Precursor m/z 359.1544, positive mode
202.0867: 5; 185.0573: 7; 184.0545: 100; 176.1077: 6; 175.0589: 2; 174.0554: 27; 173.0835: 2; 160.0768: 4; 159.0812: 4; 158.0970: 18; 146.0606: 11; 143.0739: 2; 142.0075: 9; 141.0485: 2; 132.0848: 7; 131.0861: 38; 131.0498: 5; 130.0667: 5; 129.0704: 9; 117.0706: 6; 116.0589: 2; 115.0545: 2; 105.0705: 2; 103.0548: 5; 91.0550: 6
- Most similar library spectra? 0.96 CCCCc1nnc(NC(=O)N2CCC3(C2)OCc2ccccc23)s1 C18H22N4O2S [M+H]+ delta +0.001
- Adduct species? [M+H]+
- Based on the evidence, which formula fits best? C18H22N4O2S
- Which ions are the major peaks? 184.0545 C7H10N3OS+, 174.0554 C10H8NO2+, 158.0970 C11H12N+, 146.0606 C9H8NO+, 131.0861 C10H11+
- RDBE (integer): 10
- functional_groups: urea; benzene ring; pyrrolidine
- Annotation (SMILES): CC(C)Cc1nnc(NC(=O)N2CCC3(C2)OCc2ccccc23)s1
- Instrument: Bruker timsTOF Pro 2
- Energy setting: 40 eV
- CCS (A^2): 193.1
